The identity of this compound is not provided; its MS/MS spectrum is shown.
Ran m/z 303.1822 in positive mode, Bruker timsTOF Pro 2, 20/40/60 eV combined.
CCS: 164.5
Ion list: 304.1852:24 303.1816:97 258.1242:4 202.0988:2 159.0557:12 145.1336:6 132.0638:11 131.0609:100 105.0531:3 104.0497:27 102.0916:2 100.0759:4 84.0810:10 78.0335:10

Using [M+H]+, the arithmetic 303.1822 - 1.0073 gives 302.1749 Da for M.
16 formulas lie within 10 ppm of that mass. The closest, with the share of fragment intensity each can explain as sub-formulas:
C9H22N10S -0.1 ppm, 25%
C13H23FN4O3 -1.6 ppm, 24%
C16H22N4O2 +2.1 ppm, 89%
C9H19FN10O +7.2 ppm, 35%
The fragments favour C16H22N4O2 (+2.1 ppm; RDBE 8).
How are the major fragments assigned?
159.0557 C9H7N2O+, loss of C7H16N2O
131.0609 C8H7N2+, loss of C8H16N2O2
104.0497 C7H6N+, loss of C9H17N3O2
84.0810 C5H10N+, loss of C11H13N3O2
78.0335 C5H4N+, loss of C11H19N3O2
The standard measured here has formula C16H22N4O2 and structure CN(C)CC1CN(C(=O)Cc2cnn3ccccc23)CCO1.
